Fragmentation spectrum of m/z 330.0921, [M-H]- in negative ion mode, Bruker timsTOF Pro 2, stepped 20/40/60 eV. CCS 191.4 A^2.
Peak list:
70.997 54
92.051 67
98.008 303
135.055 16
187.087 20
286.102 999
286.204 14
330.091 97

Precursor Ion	C16H16N3O3S-
Formula	C16H17N3O3S
Groups	carboxylic acid; amide; pyridine; thiazole
Smiles	Cc1csc(C(NC(=O)c2ccc(C(=O)O)c(C)n2)C2CC2)n1
Name	6-{[cyclopropyl(4-methyl-1,3-thiazol-2-yl)methyl]carbamoyl}-2-methylpyridine-3-carboxylic acid
